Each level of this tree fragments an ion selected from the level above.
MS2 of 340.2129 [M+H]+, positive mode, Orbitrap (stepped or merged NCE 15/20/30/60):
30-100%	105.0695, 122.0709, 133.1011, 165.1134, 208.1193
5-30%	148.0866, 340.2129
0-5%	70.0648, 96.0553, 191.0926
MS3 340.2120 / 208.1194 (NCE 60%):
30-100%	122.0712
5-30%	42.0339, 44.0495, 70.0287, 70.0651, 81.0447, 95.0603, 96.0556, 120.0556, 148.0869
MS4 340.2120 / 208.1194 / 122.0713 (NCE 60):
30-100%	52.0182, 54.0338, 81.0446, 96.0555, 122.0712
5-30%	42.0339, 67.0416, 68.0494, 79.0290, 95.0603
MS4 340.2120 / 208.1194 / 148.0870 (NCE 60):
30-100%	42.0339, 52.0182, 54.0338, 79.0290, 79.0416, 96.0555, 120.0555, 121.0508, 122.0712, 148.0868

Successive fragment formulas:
C19H26N5O+, minus C10H12 gives C9H14N5O+, minus C3H6N2O gives C6H8N3+
C19H26N5O+, minus C10H12 gives C9H14N5O+, minus CH4N2O gives C8H10N3+
Chemical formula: C19H25N5O
Which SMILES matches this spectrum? CCC(NC(=O)N1CCN(c2cccnn2)CC1)c1ccc(C)cc1
